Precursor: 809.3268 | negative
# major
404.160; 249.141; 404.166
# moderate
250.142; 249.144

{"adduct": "[2M-H]-", "neutral_mass": "405.1664", "formula": "C21H22F3N3O2", "fragments": "404.160 C21H21F3N3O2-, 249.141 C14H18FN2O-", "smiles": "C1CC(CC(=O)NCc2ccc(F)cc2)CN(C(=O)Nc2ccc(F)c(F)c2)C1", "instrument": "Bruker timsTOF Pro 2", "collision_energy": "20/40/60 eV combined", "ccs": "270.3"}
